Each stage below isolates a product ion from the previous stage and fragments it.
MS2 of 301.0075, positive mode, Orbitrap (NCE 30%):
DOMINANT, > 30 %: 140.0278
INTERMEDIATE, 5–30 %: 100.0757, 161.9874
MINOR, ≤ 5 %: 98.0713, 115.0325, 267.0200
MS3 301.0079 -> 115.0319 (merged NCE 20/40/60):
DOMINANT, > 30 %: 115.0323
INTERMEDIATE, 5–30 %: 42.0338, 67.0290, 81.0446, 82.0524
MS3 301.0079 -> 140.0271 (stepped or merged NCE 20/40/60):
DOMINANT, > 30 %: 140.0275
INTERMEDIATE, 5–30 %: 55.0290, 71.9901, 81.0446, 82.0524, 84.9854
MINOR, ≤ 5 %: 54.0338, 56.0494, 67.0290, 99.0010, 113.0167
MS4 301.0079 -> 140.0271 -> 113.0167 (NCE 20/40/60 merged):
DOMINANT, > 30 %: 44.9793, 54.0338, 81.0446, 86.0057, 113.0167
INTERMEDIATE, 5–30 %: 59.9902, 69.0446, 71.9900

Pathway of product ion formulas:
C11H11Cl2N4S+ -(C7H4Cl2N2)-> C4H7N2S+
C11H11Cl2N4S+ -(C6H5Cl2N)-> C5H6N3S+ -(CHN)-> C4H5N2S+
Selected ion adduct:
[M+H]+
Deduce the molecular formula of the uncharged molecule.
C11H10Cl2N4S
Write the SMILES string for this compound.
Cc1cc2n(n1)SC(Nc1cc(Cl)ccc1Cl)N2
